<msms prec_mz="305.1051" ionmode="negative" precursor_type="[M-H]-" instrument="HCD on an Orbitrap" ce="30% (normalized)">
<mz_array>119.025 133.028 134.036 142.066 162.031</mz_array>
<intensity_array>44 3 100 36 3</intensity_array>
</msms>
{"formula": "C17H14N4O2", "smiles": "O=c1ccc(-c2noc(CCc3c[nH]c4ccccc34)n2)c[nH]1", "name": "5-{5-[2-(1H-INDOL-3-YL)ETHYL]-1,2,4-OXADIAZOL-3-YL}-1,2-DIHYDROPYRIDIN-2-ONE"}
